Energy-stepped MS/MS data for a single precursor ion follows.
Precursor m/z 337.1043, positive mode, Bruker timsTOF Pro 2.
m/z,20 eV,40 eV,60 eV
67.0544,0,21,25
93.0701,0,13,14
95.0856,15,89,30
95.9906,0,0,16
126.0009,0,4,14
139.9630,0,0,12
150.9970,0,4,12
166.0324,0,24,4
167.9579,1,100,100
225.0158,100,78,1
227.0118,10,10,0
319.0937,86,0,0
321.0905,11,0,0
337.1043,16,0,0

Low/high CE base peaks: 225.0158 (C9H9N2OS2+) / 167.9579 (C6H2NOS2+).
1. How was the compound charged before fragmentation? [M+H]+
2. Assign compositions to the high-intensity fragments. 319.0937 C16H19N2OS2+, 225.0158 C9H9N2OS2+, 167.9579 C6H2NOS2+, 150.9970 C6H3N2OS+, 95.0856 C7H11+, 93.0701 C7H9+, 67.0544 C5H7+
3. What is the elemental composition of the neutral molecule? C16H20N2O2S2
4. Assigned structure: C=CCn1c(SCC2(O)CCCCC2)nc2sccc2c1=O
